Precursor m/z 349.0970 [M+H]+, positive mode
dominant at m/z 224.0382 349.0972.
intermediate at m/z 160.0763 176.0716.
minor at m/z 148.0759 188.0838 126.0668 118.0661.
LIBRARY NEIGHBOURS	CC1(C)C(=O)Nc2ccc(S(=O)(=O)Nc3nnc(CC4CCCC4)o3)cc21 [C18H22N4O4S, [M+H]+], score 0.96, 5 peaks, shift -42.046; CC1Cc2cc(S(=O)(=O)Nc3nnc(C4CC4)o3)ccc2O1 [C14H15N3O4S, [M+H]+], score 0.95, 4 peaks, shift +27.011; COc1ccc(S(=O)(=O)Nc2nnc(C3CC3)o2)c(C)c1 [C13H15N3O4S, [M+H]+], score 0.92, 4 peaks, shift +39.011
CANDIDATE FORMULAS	C15H16N4O4S (+1.4 ppm), C13H23Cl2FO5 (-2.7 ppm), C10H17ClN8O2S (+3.9 ppm), C15H19ClF2N2OS (+6.5 ppm); 107 CHNOPSFCl formulas within 10 ppm
FORMULA	C15H16N4O4S
FRAGMENTS	224.0382 C10H10NO3S+, 160.0763 C10H10NO+
GROUPS	lactam; sulfonamide; benzene ring
SMILES	O=C1CCCc2cc(S(=O)(=O)Nc3nnc(C4CC4)o3)ccc2N1
INSTRUMENT	Bruker timsTOF Pro 2
COLLISION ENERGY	20 eV
CCS	186.8
